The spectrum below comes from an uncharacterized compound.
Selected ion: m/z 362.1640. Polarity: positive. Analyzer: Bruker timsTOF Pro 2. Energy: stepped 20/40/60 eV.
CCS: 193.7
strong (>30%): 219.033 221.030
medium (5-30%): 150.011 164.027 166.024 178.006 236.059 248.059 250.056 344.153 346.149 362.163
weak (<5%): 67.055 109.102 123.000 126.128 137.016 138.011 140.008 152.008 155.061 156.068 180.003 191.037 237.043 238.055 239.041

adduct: [M+H]+
formula: C19H24ClN3O2
smiles: CCCC1(O)CCN(C(=O)c2nc(-c3cccc(Cl)c3)[nH]c2C)CC1
name: 1-[2-(3-chlorophenyl)-5-methyl-1H-imidazole-4-carbonyl]-4-propylpiperidin-4-ol
